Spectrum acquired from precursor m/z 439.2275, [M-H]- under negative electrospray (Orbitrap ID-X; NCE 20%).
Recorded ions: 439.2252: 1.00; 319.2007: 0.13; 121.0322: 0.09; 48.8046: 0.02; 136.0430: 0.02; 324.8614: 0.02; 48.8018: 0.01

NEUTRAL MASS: 440.2345
PRECURSOR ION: C22H35N2O5S-
FRAGMENTS: 121.0322 C4H9O2S-
FORMULA: C22H36N2O5S
RDBE: 6
CLASS: Carboxylic acids and derivatives / Amino acids, peptides, and analogues
GROUPS: carboxylic acid; secondary amine; sulfonamide; benzene ring; piperidine
NAME: tirofiban
SMILES: CCCCS(=O)(=O)NC(Cc1ccc(OCCCCC2CCNCC2)cc1)C(=O)O
